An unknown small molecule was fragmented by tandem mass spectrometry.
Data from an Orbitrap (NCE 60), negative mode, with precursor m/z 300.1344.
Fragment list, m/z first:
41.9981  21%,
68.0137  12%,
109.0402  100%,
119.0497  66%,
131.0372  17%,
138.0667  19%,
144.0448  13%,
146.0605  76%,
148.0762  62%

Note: [M-H]- assumed; M = 300.1344 + 1.0073 = 301.1417 Da.
The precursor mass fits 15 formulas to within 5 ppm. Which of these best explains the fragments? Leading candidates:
C10H20N7O2P +0.2 ppm, 100%
C9H16FN9O2 +1.9 ppm, 100%
C16H19N3O3 -3.2 ppm, 100%
C14H18F3N3O +4.9 ppm, 100%
Rather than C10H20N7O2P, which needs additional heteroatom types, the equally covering C16H19N3O3 is selected (-3.2 ppm, RDBE 9).
Formulas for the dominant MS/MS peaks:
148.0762 C9H10NO-, loss of C7H8N2O2
146.0605 C9H8NO-, loss of C7H10N2O2
119.0497 C8H7O-, loss of C8H11N3O2
109.0402 C5H5N2O-, loss of C11H13NO2
41.9981 CNO-, loss of C15H18N2O2; cyanate
The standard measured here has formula C16H19N3O3 and structure CCc1onc(C)c1NC(=O)N1CCc2ccc(O)cc2C1.
